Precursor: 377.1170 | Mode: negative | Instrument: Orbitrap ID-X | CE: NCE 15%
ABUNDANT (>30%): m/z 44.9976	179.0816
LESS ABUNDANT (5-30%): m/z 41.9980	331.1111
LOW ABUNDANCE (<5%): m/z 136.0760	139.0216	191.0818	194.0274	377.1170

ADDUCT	[M+HCOO]-
FORMULA	C17H20N2O3S
FRAGMENTS	331.1111 C17H19N2O3S-; 41.9980 CNO-
SMILES	CCOc1ccc(NC(=O)NCCc2ccc(C(C)=O)s2)cc1
